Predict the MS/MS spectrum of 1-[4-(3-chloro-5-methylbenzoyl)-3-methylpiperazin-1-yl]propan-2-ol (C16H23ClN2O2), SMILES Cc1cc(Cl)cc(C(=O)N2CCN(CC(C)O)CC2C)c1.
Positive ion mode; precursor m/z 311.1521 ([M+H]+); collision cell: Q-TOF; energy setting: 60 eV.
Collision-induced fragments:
strong (>30%): 125.016
medium (5-30%): 89.039 99.000 153.012
Collision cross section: 179.9
